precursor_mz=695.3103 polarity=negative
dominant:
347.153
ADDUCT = [2M-H]-
FORMULA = C20H20N4O2
PRECURSOR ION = C40H39N8O4-
INSTRUMENT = Bruker timsTOF Pro 2
COLLISION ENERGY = 20 eV
CCS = 249.1
